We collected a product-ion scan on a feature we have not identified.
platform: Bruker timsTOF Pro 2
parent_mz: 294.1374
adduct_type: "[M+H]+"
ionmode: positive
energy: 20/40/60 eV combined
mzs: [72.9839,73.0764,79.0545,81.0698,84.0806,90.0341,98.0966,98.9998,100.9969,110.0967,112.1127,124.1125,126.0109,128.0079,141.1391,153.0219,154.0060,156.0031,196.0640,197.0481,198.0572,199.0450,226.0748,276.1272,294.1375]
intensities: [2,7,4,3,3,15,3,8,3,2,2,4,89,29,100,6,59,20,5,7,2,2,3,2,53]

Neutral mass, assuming [M+H]+: 294.1374 - 1.0073 = 293.1301 Da.
Entry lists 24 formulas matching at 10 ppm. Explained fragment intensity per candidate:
C15H20ClN3O +2.2 ppm, 84%
C14H20N3O2P +2.8 ppm, 84%
C8H17ClFN9 +7.4 ppm, 60%
No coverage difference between C15H20ClN3O and C14H20N3O2P was observed; formula = C15H20ClN3O (+2.2 ppm, RDBE 7).
Fragment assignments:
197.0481 C9H10ClN2O+, loss of C6H11N
154.0060 C7H5ClNO+, loss of C8H16N2
153.0219 C7H6ClN2+, loss of C8H15NO
141.1391 C8H17N2+, loss of C7H4ClNO
126.0109 C6H5ClN+, loss of C9H16N2O
90.0341 C6H4N+, loss of C9H17ClN2O
73.0764 C3H9N2+, loss of C12H12ClNO
Parts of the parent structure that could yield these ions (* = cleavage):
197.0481 *CCN(*)C(=O)Cc1ccc(Cl)cn1
154.0060 *C(=O)Cc1ccc(Cl)cn1
141.1391 *N1CCNCCC12CCC2
126.0109 *Cc1ccc(Cl)cn1
Identification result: 2-(5-chloropyridin-2-yl)-1-{5,8-diazaspiro[3.6]decan-5-yl}ethan-1-one (C15H20ClN3O) with SMILES C1CC2(CCC2)N(C(=O)Cc2ccc(Cl)cn2)CCN1.
